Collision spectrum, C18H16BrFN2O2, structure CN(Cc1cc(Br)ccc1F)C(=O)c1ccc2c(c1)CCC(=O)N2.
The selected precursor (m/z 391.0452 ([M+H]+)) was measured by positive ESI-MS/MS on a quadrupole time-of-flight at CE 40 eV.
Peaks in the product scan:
Mass|abundance
108.0375|0.04
118.0653|0.05
146.0609|0.08
174.0552|0.97
186.9556|1.00
187.0869|0.07
Collision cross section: 184.8
